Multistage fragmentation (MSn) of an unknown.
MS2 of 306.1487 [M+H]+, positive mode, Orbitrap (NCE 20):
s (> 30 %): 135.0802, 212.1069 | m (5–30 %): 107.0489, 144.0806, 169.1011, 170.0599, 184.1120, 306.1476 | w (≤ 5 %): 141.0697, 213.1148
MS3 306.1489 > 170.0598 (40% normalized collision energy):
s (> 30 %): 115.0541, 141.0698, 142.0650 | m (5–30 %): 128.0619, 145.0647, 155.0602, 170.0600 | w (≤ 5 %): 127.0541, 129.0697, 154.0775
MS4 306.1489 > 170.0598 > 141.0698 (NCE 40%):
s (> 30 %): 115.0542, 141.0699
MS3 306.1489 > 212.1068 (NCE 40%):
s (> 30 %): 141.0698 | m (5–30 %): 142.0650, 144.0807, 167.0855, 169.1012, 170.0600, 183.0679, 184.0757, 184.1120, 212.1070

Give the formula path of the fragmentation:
C20H20NO2+ -(C9H12O)-> C11H8NO+
C20H20NO2+ -(C6H6O)-> C14H14NO+
Write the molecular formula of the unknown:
C20H19NO2
Write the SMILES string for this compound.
CCC(Oc1ccccc1)C(=O)Nc1cccc2ccccc12
